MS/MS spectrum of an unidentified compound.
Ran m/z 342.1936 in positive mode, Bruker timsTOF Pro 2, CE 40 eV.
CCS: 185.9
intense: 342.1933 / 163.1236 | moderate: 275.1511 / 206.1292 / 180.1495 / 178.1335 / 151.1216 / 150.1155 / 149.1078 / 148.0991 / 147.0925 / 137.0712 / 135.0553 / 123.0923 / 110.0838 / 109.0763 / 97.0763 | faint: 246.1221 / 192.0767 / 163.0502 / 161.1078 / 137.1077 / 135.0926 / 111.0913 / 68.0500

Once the [M+H]+ adduct is accounted for, M = 342.1936 - 1.0073 = 341.1863 Da.
Taking C18H23N5O2 from the 31 candidates at 10 ppm (+3.4 ppm error, RDBE 10).
Fragment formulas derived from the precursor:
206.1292 C11H16N3O+, loss of C7H8N2O
163.1236 C10H15N2+, loss of C8H9N3O2
151.1216 C9H15N2+, loss of C9H9N3O2
150.1155 C9H14N2+, loss of C9H10N3O2
109.0763 C6H9N2+, loss of C12H15N3O2
Explained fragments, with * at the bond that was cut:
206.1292 *C(=O)N1CCCC(c2nc(C)c(C)[nH]2)C1
163.1236 *CCCC(C*)c1nc(C)c(C)[nH]1
109.0763 *C(*)c1nc(C)c(C)[nH]1
Compound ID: 2-cyclopropyl-6-[3-(4,5-dimethyl-1H-imidazol-2-yl)piperidine-1-carbonyl]-3,4-dihydropyrimidin-4-one; molecular formula C18H23N5O2; SMILES Cc1nc(C2CCCN(C(=O)c3cc(=O)[nH]c(C4CC4)n3)C2)[nH]c1C
